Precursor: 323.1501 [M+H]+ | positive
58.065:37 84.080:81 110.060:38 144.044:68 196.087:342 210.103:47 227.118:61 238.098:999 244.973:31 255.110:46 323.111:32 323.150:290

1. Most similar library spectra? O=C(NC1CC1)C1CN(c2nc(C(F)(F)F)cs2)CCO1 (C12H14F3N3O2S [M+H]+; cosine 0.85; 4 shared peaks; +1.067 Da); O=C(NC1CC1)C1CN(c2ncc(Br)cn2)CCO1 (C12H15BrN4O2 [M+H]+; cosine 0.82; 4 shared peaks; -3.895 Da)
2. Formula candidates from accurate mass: C18H18N4O2 (-0.5 ppm), C13H18F4N4O (+3.6 ppm), C17H22O6 (+3.7 ppm), C15H19FN4O3 (-4.0 ppm); 21 CHNOPSFCl formulas within 5 ppm
3. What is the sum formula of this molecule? C18H18N4O2
4. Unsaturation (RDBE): 12
5. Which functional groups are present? amide; nitrile; benzene ring; pyridine; morpholine
6. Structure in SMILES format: N#Cc1cc2ccccc2nc1N1CCOC(C(=O)NC2CC2)C1
7. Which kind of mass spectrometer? Orbitrap ID-X
8. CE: NCE 30
